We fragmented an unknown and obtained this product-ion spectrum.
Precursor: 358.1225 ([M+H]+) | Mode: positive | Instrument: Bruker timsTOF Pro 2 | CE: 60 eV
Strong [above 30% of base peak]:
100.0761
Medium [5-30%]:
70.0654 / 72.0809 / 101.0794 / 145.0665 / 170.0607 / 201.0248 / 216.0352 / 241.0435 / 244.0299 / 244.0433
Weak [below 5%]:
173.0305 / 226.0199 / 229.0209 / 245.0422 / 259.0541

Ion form [M+H]+; neutral M computed as 358.1225 - 1.0073 = 357.1152.
86 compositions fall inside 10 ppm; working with C18H19N3O3S (+1.4 ppm; RDBE 11).
Main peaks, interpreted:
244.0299 C12H8N2O2S+, loss of C6H12NO
216.0352 C11H8N2OS+, loss of C7H12NO2
100.0761 C5H10NO+, loss of C13H10N2O2S; methylene-morpholinium
72.0809 C4H10N+, loss of C14H10N2O3S
70.0654 C4H8N+, loss of C14H12N2O3S
Verdict: COc1ccc(-c2cc3nc(CN4CCOCC4)[nH]c(=O)c3s2)cc1 (formula C18H19N3O3S).
